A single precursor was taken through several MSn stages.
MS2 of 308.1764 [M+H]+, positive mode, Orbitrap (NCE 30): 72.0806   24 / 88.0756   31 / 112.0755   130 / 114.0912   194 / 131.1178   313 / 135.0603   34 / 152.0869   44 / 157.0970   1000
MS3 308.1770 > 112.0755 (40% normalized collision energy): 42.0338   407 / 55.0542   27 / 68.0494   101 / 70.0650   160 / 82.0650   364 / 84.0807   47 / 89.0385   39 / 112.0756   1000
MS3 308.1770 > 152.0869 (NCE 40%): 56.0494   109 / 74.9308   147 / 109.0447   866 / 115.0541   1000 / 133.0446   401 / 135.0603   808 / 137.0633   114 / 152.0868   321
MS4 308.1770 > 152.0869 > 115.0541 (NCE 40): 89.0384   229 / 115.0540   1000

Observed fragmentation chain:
C16H23FN3O2+ -(C10H13FN2O)-> C6H10NO+
C16H23FN3O2+ -(C7H12N2O2)-> C9H11FN+ -(FH4N)-> C9H7+
Q: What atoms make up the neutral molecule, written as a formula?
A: C16H22FN3O2
Q: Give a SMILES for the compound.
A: CN1CCOC(CNC(=O)NC2CC2c2cccc(F)c2)C1
